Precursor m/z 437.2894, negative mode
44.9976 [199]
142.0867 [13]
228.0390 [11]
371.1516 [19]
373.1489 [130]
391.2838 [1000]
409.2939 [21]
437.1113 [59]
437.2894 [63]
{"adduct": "[M+HCOO]-", "formula": "C24H40O4", "np_class": "Terpenoids > Steroids > Cholane steroids", "smiles": "CC(CCC(=O)O)C1CCC2C3C(O)CC4CC(O)CCC4(C)C3CCC12C", "reported_from": "Homo sapiens", "instrument": "Orbitrap ID-X, MSn scans merged into one pseudo-MS2", "collision_energy": "stepped or merged NCE 15/20/40/60"}
